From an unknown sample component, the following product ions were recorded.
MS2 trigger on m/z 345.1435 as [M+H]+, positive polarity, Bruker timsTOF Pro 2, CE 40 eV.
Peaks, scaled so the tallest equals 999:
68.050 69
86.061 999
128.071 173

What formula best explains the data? C16H19F3N2O3. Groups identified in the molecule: amide, alcohol, benzene ring, pyrrolidine, trifluoromethyl. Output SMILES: CC(=O)N1CC(O)CC1C(=O)NC(c1cccc(C)c1)C(F)(F)F.
